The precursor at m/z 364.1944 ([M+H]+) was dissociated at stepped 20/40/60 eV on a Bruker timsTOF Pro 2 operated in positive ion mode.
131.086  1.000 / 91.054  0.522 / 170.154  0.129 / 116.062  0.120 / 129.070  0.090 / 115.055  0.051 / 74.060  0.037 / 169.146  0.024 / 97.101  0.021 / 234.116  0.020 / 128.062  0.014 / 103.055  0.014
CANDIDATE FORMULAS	C20H29NO3S (+0.9 ppm), C15H30ClN5OS (+3.2 ppm), C17H33NO3S2 (-8.4 ppm); 41 CHNOPSFCl formulas within 10 ppm
FORMULA	C20H29NO3S
SMILES	CC1CCCCC1NC(=O)C(C)S(=O)(=O)Cc1ccccc1C1CC1
